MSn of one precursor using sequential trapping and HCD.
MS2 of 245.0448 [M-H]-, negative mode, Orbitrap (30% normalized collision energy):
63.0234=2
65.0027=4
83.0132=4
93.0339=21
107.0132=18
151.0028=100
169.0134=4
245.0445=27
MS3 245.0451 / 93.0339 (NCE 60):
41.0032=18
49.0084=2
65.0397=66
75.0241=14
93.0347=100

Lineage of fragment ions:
C13H9O5-, minus C7H4O4 gives C6H5O-
Formula: C13H10O5
Np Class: Polyketides > Phloroglucinols
Smiles: O=C(c1ccc(O)cc1)c1c(O)cc(O)cc1O
Name: iriflophenone
